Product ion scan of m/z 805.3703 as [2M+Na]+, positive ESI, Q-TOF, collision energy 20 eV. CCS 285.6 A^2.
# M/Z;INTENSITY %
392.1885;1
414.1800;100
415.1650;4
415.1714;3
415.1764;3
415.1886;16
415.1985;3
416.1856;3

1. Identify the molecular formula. C23H25N3O3
